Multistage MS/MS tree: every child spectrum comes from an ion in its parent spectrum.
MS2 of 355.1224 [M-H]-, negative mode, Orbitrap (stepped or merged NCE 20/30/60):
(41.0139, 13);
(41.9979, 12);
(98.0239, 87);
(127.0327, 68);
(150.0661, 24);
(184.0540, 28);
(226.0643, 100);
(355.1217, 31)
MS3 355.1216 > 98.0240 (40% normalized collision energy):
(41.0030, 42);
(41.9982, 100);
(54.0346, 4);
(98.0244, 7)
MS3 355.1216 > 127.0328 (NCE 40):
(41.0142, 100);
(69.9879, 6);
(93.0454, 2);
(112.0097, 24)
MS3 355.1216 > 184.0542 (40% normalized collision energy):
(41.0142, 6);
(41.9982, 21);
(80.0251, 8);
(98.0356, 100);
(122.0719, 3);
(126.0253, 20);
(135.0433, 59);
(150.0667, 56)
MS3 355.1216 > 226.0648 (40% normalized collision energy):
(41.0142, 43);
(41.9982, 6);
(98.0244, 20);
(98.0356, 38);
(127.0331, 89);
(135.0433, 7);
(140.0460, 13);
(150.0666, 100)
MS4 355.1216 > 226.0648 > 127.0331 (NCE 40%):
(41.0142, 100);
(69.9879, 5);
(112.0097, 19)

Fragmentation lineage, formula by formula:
C18H19N4O2S- -(C14H15N3S)-> C4H4NO2-
C18H19N4O2S- -(C13H12N2O2)-> C5H7N2S-
C18H19N4O2S- -(C11H9NO)-> C7H10N3OS-
C18H19N4O2S- -(C9H7N)-> C9H12N3O2S- -(C4H5NO2)-> C5H7N2S-
{"formula": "C18H20N4O2S", "smiles": "Cc1nc(NC(=O)C(Cc2c[nH]c3ccccc23)NC(C)=O)sc1C"}
